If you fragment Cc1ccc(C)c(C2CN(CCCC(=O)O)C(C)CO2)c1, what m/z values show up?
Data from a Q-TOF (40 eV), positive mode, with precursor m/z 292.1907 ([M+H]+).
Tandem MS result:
strong (>30%): 131.086 148.113 133.102 119.086 87.045 160.113 216.139
medium (5-30%): 159.118 91.055 198.129 233.142 105.071 206.155 234.149 133.089 98.061 147.105 188.145 116.063 187.112
